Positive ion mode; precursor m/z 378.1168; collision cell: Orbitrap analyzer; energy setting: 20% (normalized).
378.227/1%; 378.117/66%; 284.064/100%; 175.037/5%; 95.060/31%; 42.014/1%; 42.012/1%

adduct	[M+H]+
candidate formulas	C14H18ClF6N3 (+0.5 ppm), C17H14F3N5O2 (-1.2 ppm), C19H18ClF2N3O (-3.0 ppm), C14H15N7O6 (+3.0 ppm), C11H19ClF3N5O4 (+4.7 ppm); 61 CHNOPSFCl formulas within 5 ppm
formula	C17H14F3N5O2
